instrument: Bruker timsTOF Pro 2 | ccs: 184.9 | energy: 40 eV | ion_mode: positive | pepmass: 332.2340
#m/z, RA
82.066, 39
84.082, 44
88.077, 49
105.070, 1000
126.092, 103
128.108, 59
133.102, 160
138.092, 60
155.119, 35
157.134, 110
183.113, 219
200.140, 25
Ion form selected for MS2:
[M+H]+
What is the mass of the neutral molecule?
331.2260
Formula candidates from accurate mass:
C19H29N3O2 (+2.3 ppm), C12H26FN9O (+6.9 ppm), C16H33N3O2S (-7.9 ppm); 14 CHNOPSFCl formulas within 10 ppm
Which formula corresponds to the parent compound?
C19H29N3O2
Characteristic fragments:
84.082 = tetrahydropyridinium (piperidine type)
Report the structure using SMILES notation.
CCC(NC(=O)N1CCC2OCCN(C)C2C1)c1ccc(C)cc1
Substance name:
4-methyl-N-[1-(4-methylphenyl)propyl]-octahydro-2H-pyrido[4,3-b][1,4]oxazine-6-carboxamide
